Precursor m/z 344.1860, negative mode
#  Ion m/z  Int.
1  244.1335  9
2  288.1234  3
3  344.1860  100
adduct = [M-H]-
candidate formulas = C10H25F2N7O4 (-1.0 ppm), C18H29F2NOS (-1.5 ppm), C20H27NO4 (-2.1 ppm), C10H29Cl2N9 (+2.8 ppm), C15H30F3NO2S (-4.8 ppm); 15 CHNOPSFCl formulas within 5 ppm
formula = C20H27NO4
neutral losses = C5H8O2 (a Boc group, as isobutene + CO2) to 244.1335
smiles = CC(C)(C)OC(=O)N1CCC2(CC1)CC(CC(=O)O)c1ccccc12
instrument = Orbitrap ID-X
collision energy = NCE 20%
